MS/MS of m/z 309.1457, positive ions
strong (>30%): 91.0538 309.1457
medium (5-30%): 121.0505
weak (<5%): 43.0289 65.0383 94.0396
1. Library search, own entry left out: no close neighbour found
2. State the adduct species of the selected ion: [M+H]+
3. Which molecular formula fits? C16H16N6O
4. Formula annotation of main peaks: 121.0505 C5H5N4+; 91.0538 C7H7+
5. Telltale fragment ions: 91.0538 = benzyl/tropylium
6. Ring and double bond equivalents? 12
7. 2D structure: c1(N2CCN(Cc3ccccc3)C(=O)C2)ccc2nncn2n1
8. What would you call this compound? 1-benzyl-4-{[1,2,4]triazolo[4,3-b]pyridazin-6-yl}piperazin-2-one
9. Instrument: Orbitrap ID-X
10. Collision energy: merged NCE 20/60
